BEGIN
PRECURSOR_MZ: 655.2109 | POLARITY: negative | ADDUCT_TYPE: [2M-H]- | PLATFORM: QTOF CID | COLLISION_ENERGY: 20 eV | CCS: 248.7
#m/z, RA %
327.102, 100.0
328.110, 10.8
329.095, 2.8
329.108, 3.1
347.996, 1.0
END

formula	C14H20N2O5S
fragments	327.102 C14H19N2O5S-
